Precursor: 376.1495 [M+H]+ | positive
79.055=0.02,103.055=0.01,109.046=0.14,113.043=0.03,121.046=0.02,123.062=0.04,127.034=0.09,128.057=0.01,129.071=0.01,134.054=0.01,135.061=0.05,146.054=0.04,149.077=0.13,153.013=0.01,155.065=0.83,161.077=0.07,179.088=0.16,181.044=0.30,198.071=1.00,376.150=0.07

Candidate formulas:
C19H22FN3O2S (+1.5 ppm), C14H17F4N7O (-2.3 ppm), C15H22FN3O7 (-5.2 ppm), C12H22F4N5O2P (-6.7 ppm); 97 CHNOPSFCl formulas within 10 ppm
What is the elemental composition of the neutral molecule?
C19H22FN3O2S
What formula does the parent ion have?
C19H23FN3O2S+
Formula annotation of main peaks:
179.088 C11H12FO+; 149.077 C10H10F+; 109.046 C7H6F+
Is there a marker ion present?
109.046 = fluorobenzyl
Moieties:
urea, benzene ring, thiazole, aryl fluoride
Structure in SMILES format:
O=C(Nc1nc2c(s1)CCCC2)NC1(c2cccc(F)c2)CCOCC1
Instrument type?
Bruker timsTOF Pro 2
CE:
20/40/60 eV combined
Collision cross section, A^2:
189.0
